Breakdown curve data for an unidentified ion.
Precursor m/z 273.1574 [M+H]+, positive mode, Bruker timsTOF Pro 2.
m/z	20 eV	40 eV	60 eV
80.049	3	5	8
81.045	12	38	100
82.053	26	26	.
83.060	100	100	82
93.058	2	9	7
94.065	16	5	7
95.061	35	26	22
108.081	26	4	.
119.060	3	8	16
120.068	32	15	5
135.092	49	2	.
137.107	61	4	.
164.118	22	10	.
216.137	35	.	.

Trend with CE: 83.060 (C4H7N2+) dominant early, 81.045 (C4H5N2+) dominant late.
Major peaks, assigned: 137.107 C8H13N2+, 135.092 C8H11N2+, 120.068 C7H8N2+, 119.060 C7H7N2+, 108.081 C7H10N+, 95.061 C5H7N2+, 94.065 C6H8N+, 83.060 C4H7N2+
Elemental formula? C12H16N8
What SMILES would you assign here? Cc1cnn(C(C)C(C)Nc2ccc3nnnn3n2)c1
